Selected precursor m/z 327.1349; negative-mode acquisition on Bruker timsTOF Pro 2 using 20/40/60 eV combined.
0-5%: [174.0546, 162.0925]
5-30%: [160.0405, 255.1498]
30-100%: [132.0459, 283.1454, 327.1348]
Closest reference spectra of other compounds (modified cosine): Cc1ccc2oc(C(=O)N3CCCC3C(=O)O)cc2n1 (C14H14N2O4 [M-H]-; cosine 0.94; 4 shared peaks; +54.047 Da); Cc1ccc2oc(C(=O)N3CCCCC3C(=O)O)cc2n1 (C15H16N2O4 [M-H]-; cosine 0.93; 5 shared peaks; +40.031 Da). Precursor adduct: [M-H]-. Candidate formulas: C18H20N2O4 (-0.4 ppm), C13H21ClN6O2 (+2.2 ppm), C13H20F4N2O3 (+3.6 ppm), C12H25ClN2O6 (+6.3 ppm); 51 CHNOPSFCl formulas within 10 ppm. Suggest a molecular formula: C18H20N2O4. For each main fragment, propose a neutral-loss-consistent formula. 283.1454 C17H19N2O2-, 255.1498 C16H19N2O-, 160.0405 C9H6NO2-, 132.0459 C8H6NO-. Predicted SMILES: C1CCCC2C1CC(C(=O)O)N2C(=O)c1cc2nc(C)ccc2o1.
